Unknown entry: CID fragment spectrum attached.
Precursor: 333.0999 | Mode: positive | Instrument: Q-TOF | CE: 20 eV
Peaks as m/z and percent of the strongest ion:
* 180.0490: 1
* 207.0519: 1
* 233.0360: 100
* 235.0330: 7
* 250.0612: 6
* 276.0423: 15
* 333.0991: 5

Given [M+Na]+, one obtains M = 333.0999 - 22.9892 = 310.1107 Da.
Accurate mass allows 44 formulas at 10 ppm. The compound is C13H18N4O3S (+2.3 ppm, 7 rings plus double bonds).
Can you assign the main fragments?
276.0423 C10H11N3NaO3S+, loss of C3H7N
250.0612 C9H13N3NaO2S+, loss of C4H5NO
233.0360 C9H10N2NaO2S+, loss of C4H8N2O
Fragment-to-structure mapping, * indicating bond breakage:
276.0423 *C(=O)NC(=O)CSc1nc(O)cc(CCC)n1
250.0612 *NC(=O)CSc1nc(O)cc(CCC)n1
233.0360 *C(=O)CSc1nc(O)cc(CCC)n1
The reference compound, O=C(NCC=C)NC(=O)CSc1nc(O)cc(CCC)n1, has the formula C13H18N4O3S.
